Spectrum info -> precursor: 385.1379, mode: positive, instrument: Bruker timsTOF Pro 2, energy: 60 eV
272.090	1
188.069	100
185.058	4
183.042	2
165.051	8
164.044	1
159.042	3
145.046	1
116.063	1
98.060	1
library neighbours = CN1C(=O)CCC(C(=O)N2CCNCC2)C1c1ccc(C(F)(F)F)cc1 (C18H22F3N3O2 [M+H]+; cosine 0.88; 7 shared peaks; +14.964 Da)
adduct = [M+H]+
neutral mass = 384.1297
candidate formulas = C18H25ClF4S (+1.2 ppm), C18H19F3N2O4 (+2.4 ppm), C15H24Cl2F2N4O (+2.9 ppm), C26H21ClO (+6.6 ppm); 132 CHNOPSFCl formulas within 10 ppm
formula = C18H19F3N2O4
fragments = 188.069 C9H9F3N+, 185.058 C10H8F3+, 165.051 C10H7F2+, 159.042 C8H6F3+
rdbe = 9
smiles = CN1C(=O)CC(C(=O)N2CCC(C(=O)O)C2)C1c1ccc(C(F)(F)F)cc1
name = 1-{1-methyl-5-oxo-2-[4-(trifluoromethyl)phenyl]pyrrolidine-3-carbonyl}pyrrolidine-3-carboxylic acid
